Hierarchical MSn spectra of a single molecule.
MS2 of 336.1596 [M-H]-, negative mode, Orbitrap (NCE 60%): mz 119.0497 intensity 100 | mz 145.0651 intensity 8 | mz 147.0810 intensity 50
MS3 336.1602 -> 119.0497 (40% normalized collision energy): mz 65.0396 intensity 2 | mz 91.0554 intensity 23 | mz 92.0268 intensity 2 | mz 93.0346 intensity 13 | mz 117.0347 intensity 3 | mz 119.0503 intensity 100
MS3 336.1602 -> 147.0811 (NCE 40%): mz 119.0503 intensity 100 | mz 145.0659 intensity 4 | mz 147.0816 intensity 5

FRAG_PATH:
C21H22NO3- -(C13H15NO2)-> C8H7O-
C21H22NO3- -(C11H11NO2)-> C10H11O-
formula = C21H23NO3
smiles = COc1cccc(C2(NC(=O)C3CCCc4c(O)cccc43)CC2)c1
